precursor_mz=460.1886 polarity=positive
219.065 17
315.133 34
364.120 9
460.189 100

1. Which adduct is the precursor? [M+Na]+
2. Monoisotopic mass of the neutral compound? 437.1998
3. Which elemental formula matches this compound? C22H27N7OS
4. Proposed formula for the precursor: C22H27N7NaOS+
5. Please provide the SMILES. CCN(CC)C(=O)CSc1nc2ccccc2c2nc(CCn3nc(C)cc3C)nn12
6. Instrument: Orbitrap ID-X
7. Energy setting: merged NCE 20/45/60
